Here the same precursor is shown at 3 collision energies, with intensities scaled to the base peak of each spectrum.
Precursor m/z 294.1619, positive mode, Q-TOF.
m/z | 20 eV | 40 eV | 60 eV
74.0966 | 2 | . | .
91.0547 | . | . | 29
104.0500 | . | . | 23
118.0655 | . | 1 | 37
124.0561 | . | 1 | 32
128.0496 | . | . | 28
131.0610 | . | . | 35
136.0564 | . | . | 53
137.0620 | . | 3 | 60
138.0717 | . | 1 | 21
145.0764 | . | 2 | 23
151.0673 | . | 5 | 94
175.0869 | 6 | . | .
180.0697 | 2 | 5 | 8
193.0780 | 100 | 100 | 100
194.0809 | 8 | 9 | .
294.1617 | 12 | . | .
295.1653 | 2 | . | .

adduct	[M+H]+
formula	C15H20FN3O2
smiles	CCC(C)NC(=O)CNc1cc2c(cc1F)NC(=O)CC2
name	N-(butan-2-yl)-2-[(7-fluoro-2-oxo-1,2,3,4-tetrahydroquinolin-6-yl)amino]acetamide
